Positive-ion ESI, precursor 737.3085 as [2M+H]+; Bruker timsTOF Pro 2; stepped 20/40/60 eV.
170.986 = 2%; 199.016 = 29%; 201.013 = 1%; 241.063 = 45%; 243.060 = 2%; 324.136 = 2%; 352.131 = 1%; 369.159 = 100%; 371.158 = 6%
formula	C18H25ClN2O4
precursor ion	C36H51Cl2N4O8+
groups	amide, benzene ring, pyrrolidine, aryl chloride
smiles	CCCOc1c(Cl)cc(C(=O)N2CCC(C)(C(N)=O)C2)cc1OCC
